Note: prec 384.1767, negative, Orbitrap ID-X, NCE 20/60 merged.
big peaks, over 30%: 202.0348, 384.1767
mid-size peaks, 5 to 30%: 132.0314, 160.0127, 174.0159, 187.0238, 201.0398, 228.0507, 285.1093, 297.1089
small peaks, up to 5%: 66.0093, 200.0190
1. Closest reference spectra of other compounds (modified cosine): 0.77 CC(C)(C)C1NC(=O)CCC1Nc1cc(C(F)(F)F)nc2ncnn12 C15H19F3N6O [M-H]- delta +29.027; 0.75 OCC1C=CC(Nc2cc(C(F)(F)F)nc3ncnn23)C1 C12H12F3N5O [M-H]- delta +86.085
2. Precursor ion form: [M-H]-
3. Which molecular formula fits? C16H22F3N7O
4. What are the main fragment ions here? 297.1089 C12H12F3N6-, 285.1093 C11H12F3N6-, 228.0507 C8H5F3N5-, 202.0348 C6H3F3N5-, 201.0398 C7H4F3N4-, 200.0190 C6HF3N5-, 187.0238 C6H2F3N4-, 132.0314 C5H2N5-
5. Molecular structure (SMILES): CCCNC(=O)CN1CCC(Nc2cc(C(F)(F)F)nc3ncnn23)CC1
